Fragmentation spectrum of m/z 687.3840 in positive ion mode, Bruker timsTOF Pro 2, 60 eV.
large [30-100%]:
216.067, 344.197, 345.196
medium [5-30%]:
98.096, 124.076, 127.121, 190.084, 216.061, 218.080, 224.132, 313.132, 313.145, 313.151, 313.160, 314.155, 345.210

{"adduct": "[2M+H]+", "neutral_mass": "343.1896", "formula": "C19H25N3O3", "fragments": "344.197 C19H26N3O3+, 218.080 C12H12NO3+, 216.067 C12H10NO3+, 127.121 C7H15N2+, 124.076 C7H10NO+, 98.096 C6H12N+", "smiles": "CNCC1CCCN(C(=O)c2nc(-c3ccc(OC)cc3)oc2C)C1"}
